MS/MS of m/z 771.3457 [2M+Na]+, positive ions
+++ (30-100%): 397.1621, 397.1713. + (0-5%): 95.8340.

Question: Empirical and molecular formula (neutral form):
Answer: C19H26N4O2S
Question: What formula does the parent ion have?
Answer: C38H52N8NaO4S2+
Question: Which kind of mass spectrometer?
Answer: Bruker timsTOF Pro 2
Question: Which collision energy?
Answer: 60 eV
Question: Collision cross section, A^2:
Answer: 283.7
